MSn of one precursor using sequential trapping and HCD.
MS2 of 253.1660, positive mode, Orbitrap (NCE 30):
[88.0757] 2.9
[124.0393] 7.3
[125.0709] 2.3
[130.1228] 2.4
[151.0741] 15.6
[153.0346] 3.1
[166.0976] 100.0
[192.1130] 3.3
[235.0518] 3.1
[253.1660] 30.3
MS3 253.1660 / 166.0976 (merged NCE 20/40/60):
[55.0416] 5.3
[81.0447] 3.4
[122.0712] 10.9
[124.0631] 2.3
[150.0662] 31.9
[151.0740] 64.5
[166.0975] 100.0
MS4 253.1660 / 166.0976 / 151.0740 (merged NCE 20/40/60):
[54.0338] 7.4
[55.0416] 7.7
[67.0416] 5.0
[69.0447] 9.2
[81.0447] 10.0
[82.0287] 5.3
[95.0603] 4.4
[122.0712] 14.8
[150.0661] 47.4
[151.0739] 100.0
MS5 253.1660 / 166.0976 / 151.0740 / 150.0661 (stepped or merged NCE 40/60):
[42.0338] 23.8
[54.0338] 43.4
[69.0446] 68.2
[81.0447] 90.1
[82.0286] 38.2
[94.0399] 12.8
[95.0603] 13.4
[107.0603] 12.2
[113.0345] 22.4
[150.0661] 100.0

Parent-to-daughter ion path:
C12H21N4O2+, minus C4H9NO gives C8H12N3O+, minus CH3 gives C7H9N3O+, minus H gives C7H8N3O+
Question: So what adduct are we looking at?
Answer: [M+H]+
Question: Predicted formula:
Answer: C12H20N4O2
Question: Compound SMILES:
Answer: COc1c(C)ncnc1N1CCN(CCO)CC1
